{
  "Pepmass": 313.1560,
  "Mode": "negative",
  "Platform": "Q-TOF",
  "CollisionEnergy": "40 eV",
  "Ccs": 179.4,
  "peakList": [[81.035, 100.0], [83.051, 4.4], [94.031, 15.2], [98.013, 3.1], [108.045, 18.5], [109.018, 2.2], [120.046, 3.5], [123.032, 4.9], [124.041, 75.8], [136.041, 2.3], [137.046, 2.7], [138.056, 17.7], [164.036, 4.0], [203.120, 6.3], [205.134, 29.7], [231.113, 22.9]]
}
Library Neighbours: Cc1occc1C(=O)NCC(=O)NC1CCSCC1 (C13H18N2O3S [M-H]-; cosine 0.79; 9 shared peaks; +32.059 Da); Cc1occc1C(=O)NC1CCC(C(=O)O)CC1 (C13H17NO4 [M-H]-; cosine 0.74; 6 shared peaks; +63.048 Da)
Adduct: [M-H]-
Formula: C18H22N2O3
Fragments: 231.113 C13H15N2O2-, 205.134 C12H17N2O-, 124.041 C6H6NO2-, 108.045 C6H6NO-, 81.035 C5H5O-
Groups: amide; benzene ring; furan
Smiles: c1(C(=O)NCC(=O)NC(CCC)c2ccccc2)ccoc1C
Name: 2-[(2-methylfuran-3-yl)formamido]-N-(1-phenylbutyl)acetamide
